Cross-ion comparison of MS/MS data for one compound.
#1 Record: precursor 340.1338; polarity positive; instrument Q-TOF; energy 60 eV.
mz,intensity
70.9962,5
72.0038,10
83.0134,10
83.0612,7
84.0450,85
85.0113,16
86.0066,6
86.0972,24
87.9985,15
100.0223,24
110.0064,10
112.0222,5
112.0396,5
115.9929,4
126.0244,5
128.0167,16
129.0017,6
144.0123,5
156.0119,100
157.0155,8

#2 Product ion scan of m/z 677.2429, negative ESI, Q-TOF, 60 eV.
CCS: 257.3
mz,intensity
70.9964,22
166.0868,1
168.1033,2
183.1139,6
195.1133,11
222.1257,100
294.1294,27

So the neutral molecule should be 339.1265 from 340.1338 as [M+H]+; 339.1251 from 677.2429 as [2M-H]-.
Composition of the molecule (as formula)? C15H21N3O4S. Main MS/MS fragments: from the [2M-H]- precursor, 195.1133 C10H15N2O2-, 183.1139 C9H15N2O2-. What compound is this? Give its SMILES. Cc1nc(CNC(=O)C2CC(=O)N(CC(C)C)C2)sc1C(=O)O. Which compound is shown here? 4-methyl-2-({[1-(2-methylpropyl)-5-oxopyrrolidin-3-yl]formamido}methyl)-1,3-thiazole-5-carboxylic acid.
